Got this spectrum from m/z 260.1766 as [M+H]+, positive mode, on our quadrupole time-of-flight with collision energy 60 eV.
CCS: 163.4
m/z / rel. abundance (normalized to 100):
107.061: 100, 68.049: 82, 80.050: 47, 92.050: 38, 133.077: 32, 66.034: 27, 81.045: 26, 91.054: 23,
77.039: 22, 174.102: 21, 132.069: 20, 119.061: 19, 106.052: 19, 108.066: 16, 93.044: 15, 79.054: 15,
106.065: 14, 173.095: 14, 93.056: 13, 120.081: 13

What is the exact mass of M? 259.1685. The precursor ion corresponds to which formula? C15H22N3O+. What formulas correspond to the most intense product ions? 133.077 C8H9N2+; 107.061 C6H7N2+; 92.050 C6H6N+; 80.050 C5H6N+; 68.049 C4H6N+. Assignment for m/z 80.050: C5H6N+. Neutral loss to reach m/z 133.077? C7H13NO. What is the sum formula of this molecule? C15H21N3O. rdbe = 7. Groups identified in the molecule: methoxy, aniline nitrogen, pyrrolidine, pyrimidine. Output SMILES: COCc1nc(C)cc(N2CC3CC=CCC3C2)n1. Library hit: 2-[2-(methoxymethyl)-6-methylpyrimidin-4-yl]-2,3,3a,4,7,7a-hexahydro-1H-isoindole.
